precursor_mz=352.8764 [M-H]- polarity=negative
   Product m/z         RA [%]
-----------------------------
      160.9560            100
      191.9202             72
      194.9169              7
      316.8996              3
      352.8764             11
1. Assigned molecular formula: C12H6Cl4O2S
2. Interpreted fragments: 316.8996 C12H4Cl3O2S-; 191.9202 C6H2Cl2OS-; 160.9560 C6H3Cl2O-
3. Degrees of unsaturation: 8
4. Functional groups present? phenol, benzene ring, aryl chloride
5. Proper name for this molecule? bithionol
6. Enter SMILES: Oc1c(Cl)cc(Cl)cc1Sc1cc(Cl)cc(Cl)c1O
7. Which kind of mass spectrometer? Orbitrap ID-X
8. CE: 30% (normalized)
